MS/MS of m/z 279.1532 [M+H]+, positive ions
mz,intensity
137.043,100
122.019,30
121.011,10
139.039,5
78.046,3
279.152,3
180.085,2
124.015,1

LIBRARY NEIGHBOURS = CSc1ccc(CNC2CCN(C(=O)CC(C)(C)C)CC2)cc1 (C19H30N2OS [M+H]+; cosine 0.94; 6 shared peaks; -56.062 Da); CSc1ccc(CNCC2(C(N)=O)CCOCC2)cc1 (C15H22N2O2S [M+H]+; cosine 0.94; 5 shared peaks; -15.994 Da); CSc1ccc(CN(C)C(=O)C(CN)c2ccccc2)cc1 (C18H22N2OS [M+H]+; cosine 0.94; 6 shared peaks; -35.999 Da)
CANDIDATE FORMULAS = C15H22N2OS (+2.3 ppm), C11H22N2O6 (-6.7 ppm), C7H18F4N6O (-6.8 ppm), C8H19FN8S (+7.8 ppm), C12H26N2OS2 (-9.8 ppm); 18 CHNOPSFCl formulas within 10 ppm
FORMULA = C15H22N2OS
PRECURSOR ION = C15H23N2OS+
FRAGMENTS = 137.043 C8H9S+, 122.019 C7H6S+, 121.011 C7H5S+, 78.046 C6H6+
SMILES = CSc1ccc(CN(C)CCC(=O)NC2CC2)cc1
INSTRUMENT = Bruker timsTOF Pro 2
COLLISION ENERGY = 20/40/60 eV combined
CCS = 169.9
